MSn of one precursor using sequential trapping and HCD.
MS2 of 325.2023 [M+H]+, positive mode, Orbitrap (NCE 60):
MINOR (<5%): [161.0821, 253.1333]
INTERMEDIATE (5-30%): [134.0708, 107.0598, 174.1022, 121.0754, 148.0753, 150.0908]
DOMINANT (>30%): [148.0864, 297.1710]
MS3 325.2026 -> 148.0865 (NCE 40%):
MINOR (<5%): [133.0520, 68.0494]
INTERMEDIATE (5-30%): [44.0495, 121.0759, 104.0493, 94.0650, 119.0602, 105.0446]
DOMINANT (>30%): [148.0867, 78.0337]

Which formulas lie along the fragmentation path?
C19H25N4O+ -(C11H15NO)-> C8H10N3+
FORMULA	C19H24N4O
SMILES	COc1cccc(N2CCN(c3cc(C4CCC4)ncn3)CC2)c1
NAME	4-cyclobutyl-6-[4-(3-methoxyphenyl)piperazin-1-yl]pyrimidine
